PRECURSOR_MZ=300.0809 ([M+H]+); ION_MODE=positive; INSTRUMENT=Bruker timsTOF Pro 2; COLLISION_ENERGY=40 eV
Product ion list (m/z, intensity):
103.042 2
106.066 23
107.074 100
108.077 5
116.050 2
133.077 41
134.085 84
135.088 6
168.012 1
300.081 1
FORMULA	C15H13N3O2S
SMILES	N#Cc1cccc(S(=O)(=O)Nc2ccc3c(c2)CCN3)c1
